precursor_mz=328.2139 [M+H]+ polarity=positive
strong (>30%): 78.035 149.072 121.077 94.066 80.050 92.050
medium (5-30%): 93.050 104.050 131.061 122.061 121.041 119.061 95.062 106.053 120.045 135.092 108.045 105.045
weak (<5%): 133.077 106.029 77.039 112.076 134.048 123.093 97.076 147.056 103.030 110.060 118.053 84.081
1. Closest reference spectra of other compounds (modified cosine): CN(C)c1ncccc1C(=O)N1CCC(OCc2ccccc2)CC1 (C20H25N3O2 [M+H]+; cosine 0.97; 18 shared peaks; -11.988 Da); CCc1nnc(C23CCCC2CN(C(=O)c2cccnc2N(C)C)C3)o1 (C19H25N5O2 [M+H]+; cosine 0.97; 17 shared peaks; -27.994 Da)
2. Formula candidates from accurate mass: C15H26FN5O2 (-1.3 ppm), C18H25N5O (+2.2 ppm), C10H29N7O3S (+4.2 ppm); 17 CHNOPSFCl formulas within 10 ppm
3. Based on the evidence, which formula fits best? C18H25N5O
4. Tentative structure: Cc1cc(C)n(CC2CCCN2C(=O)c2cccnc2N(C)C)n1
5. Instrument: Bruker timsTOF Pro 2
6. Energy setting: 60 eV
7. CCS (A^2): 175.7
